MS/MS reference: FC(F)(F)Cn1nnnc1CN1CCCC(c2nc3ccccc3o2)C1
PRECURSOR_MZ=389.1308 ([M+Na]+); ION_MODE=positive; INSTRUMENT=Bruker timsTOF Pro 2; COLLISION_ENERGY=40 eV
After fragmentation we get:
MAJOR, 30-100%: 215.117 [C13H15N2O+], 172.075 [C11H10NO+], 146.061 [C9H8NO+]
MODERATE, 5-30%: 121.061, 96.082 [C6H10N+]
MINOR, 0-5%: 173.065
